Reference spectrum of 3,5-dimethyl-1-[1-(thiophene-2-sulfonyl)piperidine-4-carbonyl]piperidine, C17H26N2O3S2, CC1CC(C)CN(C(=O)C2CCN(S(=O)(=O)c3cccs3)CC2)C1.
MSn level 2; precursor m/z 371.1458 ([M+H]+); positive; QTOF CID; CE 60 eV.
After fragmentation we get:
Peak      mz        rel_int   Ion
=======================================
1         70.0652   5         C4H8N+
2         70.9952   2
3         80.0491   3         C5H6N+
4         82.0652   24        C5H8N+
5         82.9952   13        C4H3S+
6         84.0810   2         C5H10N+
7         97.1015   5         C7H13+
8         98.0599   3         C5H8NO+
9         98.9903   33
10        112.1124  17        C7H14N+
11        114.1281  42        C7H16N+
12        140.1072  3         C8H14NO+
13        146.9575  100       C4H3O2S2+
14        148.9535  9
15        166.1230  5         C10H16NO+
16        168.1390  35        C10H18NO+
17        175.9839  2         C5H6NO2S2+
